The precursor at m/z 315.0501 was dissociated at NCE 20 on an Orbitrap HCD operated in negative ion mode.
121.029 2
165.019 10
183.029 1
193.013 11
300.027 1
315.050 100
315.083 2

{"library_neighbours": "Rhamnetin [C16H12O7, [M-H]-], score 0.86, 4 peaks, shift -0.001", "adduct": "[M-H]-", "neutral_mass": "316.0583", "formula": "C16H12O7", "class": "Phenylpropanoids and polyketides > Flavonoids", "np_class": "Shikimates and Phenylpropanoids / Flavonoids", "smiles": "COc1cc(O)cc2oc(-c3ccc(O)c(O)c3)c(O)c(=O)c12", "name": "Azaleatin", "reported_from": "Rhododendron luteum, Rhododendron dauricum, Carya illinoinensis, among others"}
